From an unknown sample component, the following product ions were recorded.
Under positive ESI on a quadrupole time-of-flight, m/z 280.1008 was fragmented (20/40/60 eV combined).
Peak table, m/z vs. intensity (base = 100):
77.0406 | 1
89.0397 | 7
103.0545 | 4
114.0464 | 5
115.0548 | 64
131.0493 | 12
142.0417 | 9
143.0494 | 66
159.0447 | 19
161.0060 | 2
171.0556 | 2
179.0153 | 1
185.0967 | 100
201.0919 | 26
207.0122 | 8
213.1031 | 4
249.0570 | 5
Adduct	[M+H]+
Formula	C14H17NO3S
Smiles	CCCOc1ccc2cc(S(=O)(=O)NC)ccc2c1
